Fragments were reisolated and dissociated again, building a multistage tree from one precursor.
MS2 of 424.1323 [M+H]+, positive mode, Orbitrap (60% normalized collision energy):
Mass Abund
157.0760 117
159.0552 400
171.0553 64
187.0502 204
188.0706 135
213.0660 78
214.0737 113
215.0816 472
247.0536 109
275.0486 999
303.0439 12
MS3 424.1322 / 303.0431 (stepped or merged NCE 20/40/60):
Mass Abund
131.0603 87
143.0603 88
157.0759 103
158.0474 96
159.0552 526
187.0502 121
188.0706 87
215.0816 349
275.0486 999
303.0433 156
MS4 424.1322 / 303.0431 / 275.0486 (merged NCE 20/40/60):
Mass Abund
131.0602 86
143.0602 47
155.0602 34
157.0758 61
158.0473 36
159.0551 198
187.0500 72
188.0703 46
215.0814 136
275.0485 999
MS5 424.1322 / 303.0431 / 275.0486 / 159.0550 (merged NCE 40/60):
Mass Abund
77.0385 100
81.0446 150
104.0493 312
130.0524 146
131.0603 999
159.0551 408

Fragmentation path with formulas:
C22H22N3O4S+, minus C8H11N gives C14H11N2O4S+, minus CO gives C13H11N2O3S+, minus C4H4O2S gives C9H7N2O+
Molecular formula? C22H21N3O4S
Top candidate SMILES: Cc1ccc(NC(=O)CSc2nccn(-c3ccc4c(c3)OCCO4)c2=O)c(C)c1
